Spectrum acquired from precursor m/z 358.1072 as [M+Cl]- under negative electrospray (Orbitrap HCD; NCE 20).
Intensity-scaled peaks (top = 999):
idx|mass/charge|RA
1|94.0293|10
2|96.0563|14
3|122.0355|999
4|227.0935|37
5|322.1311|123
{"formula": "C17H17N5O2", "smiles": "Cc1cn[nH]c1NC(=O)Nc1ccc(Cn2ccccc2=O)cc1"}
